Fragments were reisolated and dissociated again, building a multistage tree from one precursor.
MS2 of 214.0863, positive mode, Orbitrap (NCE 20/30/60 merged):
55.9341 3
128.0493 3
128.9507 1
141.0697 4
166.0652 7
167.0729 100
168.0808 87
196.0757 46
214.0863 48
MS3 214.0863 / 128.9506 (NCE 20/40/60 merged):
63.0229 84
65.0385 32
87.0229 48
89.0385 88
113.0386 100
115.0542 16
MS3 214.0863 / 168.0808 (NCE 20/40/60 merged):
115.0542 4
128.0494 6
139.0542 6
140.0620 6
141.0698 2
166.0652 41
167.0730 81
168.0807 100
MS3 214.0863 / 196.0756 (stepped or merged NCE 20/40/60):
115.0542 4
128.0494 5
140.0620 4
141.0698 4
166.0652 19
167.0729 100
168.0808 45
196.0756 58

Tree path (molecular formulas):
C13H12NO2+, minus CH2O2 gives C12H10N+
C13H12NO2+, minus H2O gives C13H10NO+
Q: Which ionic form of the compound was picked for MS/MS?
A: [M+H]+
Q: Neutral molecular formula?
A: C13H11NO2
Q: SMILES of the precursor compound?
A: O=C(O)C1(c2nccc3ccccc23)CC1
